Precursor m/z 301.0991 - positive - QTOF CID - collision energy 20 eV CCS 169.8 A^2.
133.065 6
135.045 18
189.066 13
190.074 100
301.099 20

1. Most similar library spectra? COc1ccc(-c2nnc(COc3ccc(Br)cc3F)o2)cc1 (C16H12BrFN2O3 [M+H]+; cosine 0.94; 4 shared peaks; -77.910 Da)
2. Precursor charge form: [M+H]+
3. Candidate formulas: C16H13FN2O3 (+2.7 ppm), C12H17F4O2P (+5.3 ppm), C14H10F2N6 (-5.6 ppm); 50 CHNOPSFCl formulas within 10 ppm
4. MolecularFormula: C16H13FN2O3
5. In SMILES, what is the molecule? COc1ccc(-c2nnc(COc3ccccc3F)o2)cc1
